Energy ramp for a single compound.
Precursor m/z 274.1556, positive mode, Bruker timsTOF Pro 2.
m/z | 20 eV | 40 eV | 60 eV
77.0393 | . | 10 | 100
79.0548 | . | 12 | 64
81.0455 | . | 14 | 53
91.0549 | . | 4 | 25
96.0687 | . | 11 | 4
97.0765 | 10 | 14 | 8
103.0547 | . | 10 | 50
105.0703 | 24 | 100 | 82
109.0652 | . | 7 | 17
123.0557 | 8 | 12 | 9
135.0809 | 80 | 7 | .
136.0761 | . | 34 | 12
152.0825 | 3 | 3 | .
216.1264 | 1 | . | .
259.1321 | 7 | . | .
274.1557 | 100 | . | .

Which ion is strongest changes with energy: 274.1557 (C15H20N3O2+) at the low end, 77.0393 (C6H5+) at the high end.
What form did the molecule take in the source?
[M+H]+
Best-fit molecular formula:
C15H19N3O2
Translate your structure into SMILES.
COc1c(C)cccc1CNC(=O)c1cc(C)nn1C
Name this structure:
N-[(2-methoxy-3-methylphenyl)methyl]-1,3-dimethyl-1H-pyrazole-5-carboxamide
